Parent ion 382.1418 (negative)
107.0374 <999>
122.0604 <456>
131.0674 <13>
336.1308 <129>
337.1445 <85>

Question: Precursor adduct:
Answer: [M+HCOO]-
Question: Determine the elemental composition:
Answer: C19H19N3O3
Question: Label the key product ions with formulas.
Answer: 337.1445 C19H19N3O3-; 122.0604 C7H8NO-; 107.0374 C6H5NO-
Question: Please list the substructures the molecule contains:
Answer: methoxy, urea, benzene ring
Question: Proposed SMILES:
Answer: COc1ccc(NC(=O)NCCc2coc(-c3ccccc3)n2)cc1
Question: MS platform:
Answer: Bruker timsTOF Pro 2
Question: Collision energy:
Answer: 20/40/60 eV combined
Question: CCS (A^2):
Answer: 201.5
